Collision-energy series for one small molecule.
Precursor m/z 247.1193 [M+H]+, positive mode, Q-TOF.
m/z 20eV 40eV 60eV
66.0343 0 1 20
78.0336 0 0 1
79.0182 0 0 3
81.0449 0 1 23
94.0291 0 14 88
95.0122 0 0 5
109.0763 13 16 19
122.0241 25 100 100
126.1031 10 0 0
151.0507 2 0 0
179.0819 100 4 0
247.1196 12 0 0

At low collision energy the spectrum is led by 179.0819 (C9H11N2O2+); at high energy, 122.0241 (C6H4NO2+) takes over.
{"fragments": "179.0819 C9H11N2O2+, 122.0241 C6H4NO2+, 109.0763 C6H9N2+, 94.0291 C5H4NO+, 81.0449 C4H5N2+, 66.0343 C4H4N+", "formula": "C12H14N4O2", "smiles": "O=C(NCCCn1cccn1)c1ccc(O)nc1", "name": "6-hydroxy-N-[3-(1H-pyrazol-1-yl)propyl]pyridine-3-carboxamide"}
